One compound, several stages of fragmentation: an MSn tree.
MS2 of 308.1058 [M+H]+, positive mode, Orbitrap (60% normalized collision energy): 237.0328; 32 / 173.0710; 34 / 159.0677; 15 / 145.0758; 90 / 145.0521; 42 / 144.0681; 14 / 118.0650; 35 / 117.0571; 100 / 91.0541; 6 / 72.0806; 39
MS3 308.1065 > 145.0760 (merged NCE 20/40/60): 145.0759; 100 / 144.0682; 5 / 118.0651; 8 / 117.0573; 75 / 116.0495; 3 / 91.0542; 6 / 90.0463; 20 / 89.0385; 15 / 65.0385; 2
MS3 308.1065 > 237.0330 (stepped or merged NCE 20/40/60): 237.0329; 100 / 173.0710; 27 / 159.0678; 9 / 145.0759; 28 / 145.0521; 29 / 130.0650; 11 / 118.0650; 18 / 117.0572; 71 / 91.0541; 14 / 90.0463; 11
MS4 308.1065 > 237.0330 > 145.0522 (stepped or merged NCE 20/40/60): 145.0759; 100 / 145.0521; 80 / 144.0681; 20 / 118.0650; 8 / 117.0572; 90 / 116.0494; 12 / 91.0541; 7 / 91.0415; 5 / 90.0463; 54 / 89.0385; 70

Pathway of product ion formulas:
C14H18N3O3S+ -(C5H9NO3S)-> C9H9N2+
C14H18N3O3S+ -(C4H9N)-> C10H9N2O3S+ -(CH2NO2S)-> C9H7NO+
Formula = C14H17N3O3S
Smiles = O=S(=O)(NCc1ccc(-c2ccco2)nc1)N1CCCC1
